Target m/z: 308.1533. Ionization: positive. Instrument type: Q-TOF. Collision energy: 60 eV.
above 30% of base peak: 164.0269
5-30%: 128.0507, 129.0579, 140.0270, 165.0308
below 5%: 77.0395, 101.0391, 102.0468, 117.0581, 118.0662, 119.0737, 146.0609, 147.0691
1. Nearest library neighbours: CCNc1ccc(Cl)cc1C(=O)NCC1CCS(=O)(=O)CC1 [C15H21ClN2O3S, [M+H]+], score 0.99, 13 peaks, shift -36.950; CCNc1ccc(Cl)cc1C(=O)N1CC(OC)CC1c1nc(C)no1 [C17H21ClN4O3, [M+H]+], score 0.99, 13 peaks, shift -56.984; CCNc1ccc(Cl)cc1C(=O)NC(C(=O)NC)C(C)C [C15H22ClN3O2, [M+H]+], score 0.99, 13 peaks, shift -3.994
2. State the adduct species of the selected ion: [M+H]+
3. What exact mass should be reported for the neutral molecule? 307.1451
4. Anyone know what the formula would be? C16H22ClN3O
5. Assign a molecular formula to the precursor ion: C16H23ClN3O+
6. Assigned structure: CCNc1ccc(Cl)cc1C(=O)N1CCN2CCC1CC2
